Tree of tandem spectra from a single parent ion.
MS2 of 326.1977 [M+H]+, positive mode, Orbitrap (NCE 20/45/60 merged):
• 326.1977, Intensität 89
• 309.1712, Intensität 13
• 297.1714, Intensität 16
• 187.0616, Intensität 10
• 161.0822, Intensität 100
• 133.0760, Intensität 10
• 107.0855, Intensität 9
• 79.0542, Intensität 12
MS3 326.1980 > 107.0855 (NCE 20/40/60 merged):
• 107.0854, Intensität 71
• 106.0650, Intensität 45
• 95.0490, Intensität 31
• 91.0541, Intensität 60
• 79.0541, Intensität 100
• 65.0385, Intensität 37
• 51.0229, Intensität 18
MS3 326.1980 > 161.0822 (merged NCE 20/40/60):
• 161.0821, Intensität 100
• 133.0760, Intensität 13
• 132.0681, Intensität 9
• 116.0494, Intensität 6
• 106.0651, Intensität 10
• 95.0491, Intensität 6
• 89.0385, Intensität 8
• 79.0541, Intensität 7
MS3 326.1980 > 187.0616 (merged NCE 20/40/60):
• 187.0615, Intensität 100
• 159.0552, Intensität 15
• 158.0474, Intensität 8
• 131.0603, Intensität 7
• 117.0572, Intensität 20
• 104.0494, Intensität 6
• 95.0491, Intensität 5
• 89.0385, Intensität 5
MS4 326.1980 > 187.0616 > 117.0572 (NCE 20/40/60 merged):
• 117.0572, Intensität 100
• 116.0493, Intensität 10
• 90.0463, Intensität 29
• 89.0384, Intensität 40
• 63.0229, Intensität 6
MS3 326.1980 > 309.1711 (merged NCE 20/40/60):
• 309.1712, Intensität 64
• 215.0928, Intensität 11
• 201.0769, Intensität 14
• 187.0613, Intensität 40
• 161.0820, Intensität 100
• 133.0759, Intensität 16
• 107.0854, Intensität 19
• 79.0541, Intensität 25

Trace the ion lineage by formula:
C18H24N5O+ -(C10H13N5O)-> C8H11+
C18H24N5O+ -(C10H15NO)-> C8H9N4+
C18H24N5O+ -(C9H17N)-> C9H7N4O+ -(CN3O)-> C8H7N+
C18H24N5O+ -(H3N)-> C18H21N4O+
Q: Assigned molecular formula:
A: C18H23N5O
Q: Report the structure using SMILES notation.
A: c1c(NC(=O)CC2CNC3CCCCC23)cncc1-c1ccn[nH]1
